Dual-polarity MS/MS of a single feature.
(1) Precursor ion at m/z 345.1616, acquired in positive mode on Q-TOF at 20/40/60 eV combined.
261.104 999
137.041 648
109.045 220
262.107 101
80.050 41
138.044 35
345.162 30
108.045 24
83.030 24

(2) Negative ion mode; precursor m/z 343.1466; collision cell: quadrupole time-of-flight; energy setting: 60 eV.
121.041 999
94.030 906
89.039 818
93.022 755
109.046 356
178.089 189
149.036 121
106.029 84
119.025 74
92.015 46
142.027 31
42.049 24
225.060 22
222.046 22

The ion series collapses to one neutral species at 344.1543 from 345.1616 as [M+H]+; 344.1539 from 343.1466 as [M-H]-.
Q: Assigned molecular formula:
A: C19H21FN2O3
Q: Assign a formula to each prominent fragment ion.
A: from the [M+H]+ precursor, 261.104 C14H14FN2O2+, 137.041 C8H6FO+, 109.045 C7H6F+
Q: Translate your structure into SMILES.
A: Cc1ccc(C(=O)NCc2ccnc(OC3CCOCC3)c2)cc1F
